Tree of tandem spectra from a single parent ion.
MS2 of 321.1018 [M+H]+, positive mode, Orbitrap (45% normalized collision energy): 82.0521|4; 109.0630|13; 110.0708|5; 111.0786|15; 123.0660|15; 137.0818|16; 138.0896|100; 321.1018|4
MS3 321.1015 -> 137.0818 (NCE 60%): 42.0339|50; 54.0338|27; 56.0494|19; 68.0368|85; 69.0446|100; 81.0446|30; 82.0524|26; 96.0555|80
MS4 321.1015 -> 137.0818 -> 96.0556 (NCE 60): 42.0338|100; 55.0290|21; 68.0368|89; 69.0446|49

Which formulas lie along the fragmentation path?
C14H17N4O3S+ -(C8H8O3S)-> C6H9N4+ -(C2H3N)-> C4H6N3+
{"formula": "C14H16N4O3S", "smiles": "CN(C)c1ncc(NS(=O)(=O)c2ccc3c(c2)CCO3)cn1", "name": "N-[2-(dimethylamino)pyrimidin-5-yl]-2,3-dihydro-1-benzofuran-5-sulfonamide"}
